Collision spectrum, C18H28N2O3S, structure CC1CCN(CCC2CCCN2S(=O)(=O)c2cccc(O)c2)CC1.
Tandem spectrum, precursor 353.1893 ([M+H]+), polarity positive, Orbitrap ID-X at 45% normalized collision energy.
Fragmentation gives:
44.050	3	C2H6N+
70.065	13	C4H8N+
96.081	2	C6H10N+
97.089	6	C6H11N+
98.097	6	C6H12N+
111.044	2
112.112	100	C7H14N+
156.996	8	C6H5O3S+
186.022	2	C7H8NO3S+
200.038	9	C8H10NO3S+
226.054	38	C10H12NO3S+
254.085	8	C12H16NO3S+
353.190	17	C18H29N2O3S+
